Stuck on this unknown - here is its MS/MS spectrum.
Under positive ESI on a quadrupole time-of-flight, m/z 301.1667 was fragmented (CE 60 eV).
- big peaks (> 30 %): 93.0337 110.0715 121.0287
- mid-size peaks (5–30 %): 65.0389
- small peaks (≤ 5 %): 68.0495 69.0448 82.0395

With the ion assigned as [M+H]+, the free molecule has mass 301.1667 - 1.0073 = 300.1594.
Formula: C16H20N4O2, +2.7 ppm, RDBE 9 (one of 25 candidates at 10 ppm).
MS2 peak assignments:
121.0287 C7H5O2+, loss of C9H16N4
110.0715 C5H8N3+, loss of C11H13NO2
93.0337 C6H5O+, loss of C10H16N4O
65.0389 C5H5+, loss of C11H16N4O2
Bond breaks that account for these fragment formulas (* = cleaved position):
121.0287 *Oc1ccc(C(*)=O)cc1
110.0715 *CCc1nncn1C
93.0337 *Oc1ccc(*)cc1
Result: 4-(cyclopropylmethoxy)-N-[2-(4-methyl-4H-1,2,4-triazol-3-yl)ethyl]benzamide | C16H20N4O2 | Cn1cnnc1CCNC(=O)c1ccc(OCC2CC2)cc1
